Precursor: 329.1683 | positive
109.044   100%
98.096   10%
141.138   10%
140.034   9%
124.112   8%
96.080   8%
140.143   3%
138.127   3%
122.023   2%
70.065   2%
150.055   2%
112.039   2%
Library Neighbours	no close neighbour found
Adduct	[M+H]+
Formula	C16H25FN2O2S
Smiles	CC(C)N1CCC(CNS(=O)(=O)Cc2ccc(F)cc2)CC1
Instrument	Orbitrap ID-X
Collision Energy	NCE 60
